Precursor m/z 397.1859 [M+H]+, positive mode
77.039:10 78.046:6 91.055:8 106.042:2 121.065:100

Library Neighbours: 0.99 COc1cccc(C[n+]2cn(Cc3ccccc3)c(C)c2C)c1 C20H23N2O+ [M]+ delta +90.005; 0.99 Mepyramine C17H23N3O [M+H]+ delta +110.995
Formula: C19H23F3N4O2
Smiles: COc1ccc(Cn2ccc(NC(=O)N3CCC(C(F)(F)F)C3(C)C)n2)cc1
Instrument: Bruker timsTOF Pro 2
Collision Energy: 60 eV
Ccs: 194.2
